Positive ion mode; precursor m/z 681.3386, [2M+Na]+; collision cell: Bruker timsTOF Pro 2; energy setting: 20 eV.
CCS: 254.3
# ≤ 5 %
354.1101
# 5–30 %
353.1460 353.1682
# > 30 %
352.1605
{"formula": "C18H23N3O3"}
